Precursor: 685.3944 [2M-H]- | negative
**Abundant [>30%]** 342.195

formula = C18H25N5O2
fragments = 342.195 C18H24N5O2-
instrument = Bruker timsTOF Pro 2
collision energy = 40 eV
ccs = 263.1
